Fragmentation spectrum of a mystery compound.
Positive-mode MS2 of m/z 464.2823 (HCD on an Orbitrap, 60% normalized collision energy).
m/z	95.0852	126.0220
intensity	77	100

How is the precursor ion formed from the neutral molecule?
[M+H-2H2O]+
The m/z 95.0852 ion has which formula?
C7H11+
Formula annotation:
C26H45NO6S
Degree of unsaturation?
5
Ontology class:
Steroids and steroid derivatives / Bile acids, alcohols and derivatives
What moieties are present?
amide; alcohol; sulfonic acid; steroid-type tetracycle
SMILES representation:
CC(CCC(=O)NCCS(=O)(=O)O)C1CCC2C3C(O)CC4CC(O)CCC4(C)C3CCC12C
Reported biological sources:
Homo sapiens
